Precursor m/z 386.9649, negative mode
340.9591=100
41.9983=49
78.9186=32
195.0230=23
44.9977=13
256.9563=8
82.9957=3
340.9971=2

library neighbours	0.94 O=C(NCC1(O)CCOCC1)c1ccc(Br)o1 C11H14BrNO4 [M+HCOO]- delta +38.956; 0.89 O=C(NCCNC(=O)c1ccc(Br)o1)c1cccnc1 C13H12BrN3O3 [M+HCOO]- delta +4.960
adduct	[M+HCOO]-
formula	C12H11BrN2O3S
precursor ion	C13H12BrN2O5S-
name	5-bromo-N-{2-[(2-thienylcarbonyl)amino]ethyl}-2-furamide
smiles	c1(C(=O)NCCNC(=O)c2ccc(Br)o2)cccs1
instrument	Orbitrap ID-X, MSn scans merged into one pseudo-MS2
collision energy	NCE 15/20/40/60 merged
